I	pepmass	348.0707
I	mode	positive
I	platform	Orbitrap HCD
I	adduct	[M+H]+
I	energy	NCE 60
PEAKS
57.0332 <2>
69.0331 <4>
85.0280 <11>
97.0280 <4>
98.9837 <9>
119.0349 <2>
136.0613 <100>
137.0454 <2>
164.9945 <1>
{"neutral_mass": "347.0631", "precursor_ion": "C10H15N5O7P+", "fragments": "136.0613 C5H6N5+, 98.9837 H4O4P+, 97.0280 C5H5O2+, 85.0280 C4H5O2+, 69.0331 C4H5O+", "diagnostic_ions": "136.0613 = protonated adenine", "formula": "C10H14N5O7P", "rdbe": "7", "class": "Ribonucleoside 3'-phosphates", "np_class": "Carbohydrates; Nucleosides", "groups": "alcohol, aniline nitrogen, phosphate, imidazole, pyrimidine", "smiles": "Nc1ncnc2c1ncn2C1OC(CO)C(OP(=O)(O)O)C1O", "name": "3'-Adenylic acid"}
